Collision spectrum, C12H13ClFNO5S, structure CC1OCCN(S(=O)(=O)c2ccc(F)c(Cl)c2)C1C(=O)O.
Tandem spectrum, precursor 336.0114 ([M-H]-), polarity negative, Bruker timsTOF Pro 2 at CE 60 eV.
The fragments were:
(63.961 4) "O2S-"
(64.969 2) "HO2S-"
(79.956 20) "O3S-"
(89.002 4)
(101.039 10)
(109.008 27)
(121.045 5)
(128.991 100) "C6H3ClF-"
(144.986 89)
(169.981 2)
(192.953 19) "C6H3ClFO2S-"
(208.948 39)
Ion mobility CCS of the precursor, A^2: 167.1
